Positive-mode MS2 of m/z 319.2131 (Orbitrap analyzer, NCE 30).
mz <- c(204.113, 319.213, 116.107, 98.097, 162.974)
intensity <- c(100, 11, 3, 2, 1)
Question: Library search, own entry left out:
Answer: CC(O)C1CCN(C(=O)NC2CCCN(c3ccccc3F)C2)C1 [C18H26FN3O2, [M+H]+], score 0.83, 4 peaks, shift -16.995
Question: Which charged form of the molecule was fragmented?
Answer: [M+H]+
Question: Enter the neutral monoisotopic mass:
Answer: 318.2056
Question: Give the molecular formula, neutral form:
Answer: C17H26N4O2
Question: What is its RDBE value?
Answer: 7
Question: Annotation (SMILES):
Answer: CCC1(O)CCN(C(=O)Nc2ccc(N3CCCCC3)nc2)C1
Question: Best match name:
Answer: 3-ethyl-3-hydroxy-N-[6-(piperidin-1-yl)pyridin-3-yl]pyrrolidine-1-carboxamide
